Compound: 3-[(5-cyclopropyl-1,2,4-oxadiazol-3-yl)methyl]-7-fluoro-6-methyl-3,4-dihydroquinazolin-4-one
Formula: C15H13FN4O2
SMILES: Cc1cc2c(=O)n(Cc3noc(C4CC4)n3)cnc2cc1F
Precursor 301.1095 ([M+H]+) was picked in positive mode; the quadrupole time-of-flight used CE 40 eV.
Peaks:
92.0502  5
93.0578  27
123.0560  34
152.0506  9
161.0515  37 <C9H6FN2+>
162.0357  16 <C9H5FNO+>
164.0512  66
177.0467  41 <C9H6FN2O+>
179.0623  100 <C9H8FN2O+>
191.0619  9 <C10H8FN2O+>
192.0696  9 <C10H9FN2O+>
203.0631  7
204.0689  7
206.0732  92
216.0577  9
218.0727  52
233.0845  22 <C11H10FN4O+>
234.0679  14
234.0829  6
301.1103  38 <C15H14FN4O2+>
CCS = 169.6
